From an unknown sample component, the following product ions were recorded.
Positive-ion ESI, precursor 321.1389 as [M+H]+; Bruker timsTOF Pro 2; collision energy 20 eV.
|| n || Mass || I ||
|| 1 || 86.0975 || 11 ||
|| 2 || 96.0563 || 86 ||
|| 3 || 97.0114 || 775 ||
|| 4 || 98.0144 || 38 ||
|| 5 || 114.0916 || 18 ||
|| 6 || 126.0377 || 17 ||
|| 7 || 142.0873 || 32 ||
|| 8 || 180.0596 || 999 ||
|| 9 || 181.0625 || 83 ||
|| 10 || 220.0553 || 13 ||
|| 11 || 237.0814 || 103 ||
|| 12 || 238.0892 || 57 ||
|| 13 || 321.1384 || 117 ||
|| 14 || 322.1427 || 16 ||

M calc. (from [M+H]+): 321.1389 - 1.0073 = 320.1316 Da
There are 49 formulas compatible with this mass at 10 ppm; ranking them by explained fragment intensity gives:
C12H21FN4O3S -0.7 ppm, 99%
C13H25N2O3PS -2.3 ppm, 99%
C15H20N4O2S +2.9 ppm, 99%
Equal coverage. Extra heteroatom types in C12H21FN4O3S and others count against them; C15H20N4O2S stands (+2.9 ppm, RDBE 8).
Subformula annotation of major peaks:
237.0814 C10H13N4OS+, loss of C5H8O
180.0596 C8H10N3S+, loss of C7H11NO2
142.0873 C7H12NO2+, loss of C8H9N3S
97.0114 C5H5S+, loss of C10H16N4O2
96.0563 C4H6N3+, loss of C11H15NO2S
Formula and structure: C15H20N4O2S; CCC(C)C(=O)NCC(=O)Nc1ccnn1Cc1ccsc1
